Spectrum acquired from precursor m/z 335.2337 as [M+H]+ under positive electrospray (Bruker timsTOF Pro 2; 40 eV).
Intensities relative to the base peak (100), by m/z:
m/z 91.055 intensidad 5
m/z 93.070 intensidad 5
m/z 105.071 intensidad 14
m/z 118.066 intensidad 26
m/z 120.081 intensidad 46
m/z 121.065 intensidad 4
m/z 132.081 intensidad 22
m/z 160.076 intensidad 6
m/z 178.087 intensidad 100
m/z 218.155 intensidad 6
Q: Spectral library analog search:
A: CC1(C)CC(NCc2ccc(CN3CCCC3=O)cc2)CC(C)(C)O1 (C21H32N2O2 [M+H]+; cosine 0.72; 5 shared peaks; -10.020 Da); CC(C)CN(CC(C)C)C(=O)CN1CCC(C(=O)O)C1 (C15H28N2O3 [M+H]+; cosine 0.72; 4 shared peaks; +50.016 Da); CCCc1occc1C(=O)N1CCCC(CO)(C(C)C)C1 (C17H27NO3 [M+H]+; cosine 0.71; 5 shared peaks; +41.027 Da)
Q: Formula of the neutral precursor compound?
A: C19H30N2O3
Q: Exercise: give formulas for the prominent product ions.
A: 178.087 C10H12NO2+; 132.081 C9H10N+; 120.081 C8H10N+; 118.066 C8H8N+; 105.071 C8H9+
Q: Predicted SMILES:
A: O1C(C)CN(Cc2ccccc2CNC(=O)COC(C)C)CC1C
Q: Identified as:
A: N-({2-[(2,6-dimethylmorpholin-4-yl)methyl]phenyl}methyl)-2-(propan-2-yloxy)acetamide
